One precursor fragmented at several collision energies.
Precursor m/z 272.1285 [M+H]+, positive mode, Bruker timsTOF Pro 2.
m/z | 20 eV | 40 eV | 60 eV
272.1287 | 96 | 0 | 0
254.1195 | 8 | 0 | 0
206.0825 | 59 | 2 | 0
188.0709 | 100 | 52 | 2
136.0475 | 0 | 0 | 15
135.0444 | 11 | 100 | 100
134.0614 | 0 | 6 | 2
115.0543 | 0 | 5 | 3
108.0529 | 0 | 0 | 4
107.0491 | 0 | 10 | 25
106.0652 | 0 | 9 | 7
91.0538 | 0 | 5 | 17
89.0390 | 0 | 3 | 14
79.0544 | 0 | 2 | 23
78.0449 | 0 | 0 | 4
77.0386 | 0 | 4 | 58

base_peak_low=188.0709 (C11H10NO2+); base_peak_high=135.0444 (C8H7O2+)
MS2 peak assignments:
206.0825 C11H12NO3+, 188.0709 C11H10NO2+, 135.0444 C8H7O2+, 107.0491 C7H7O+, 91.0538 C7H7+, 89.0390 C7H5+, 79.0544 C6H7+, 77.0386 C6H5+
Top-ranked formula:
C16H17NO3
Structure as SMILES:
O=C(O)c1cccc(CNC(=O)C2CC3C=CC2C3)c1
Best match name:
3-[({bicyclo[2.2.1]hept-5-en-2-yl}formamido)methyl]benzoic acid
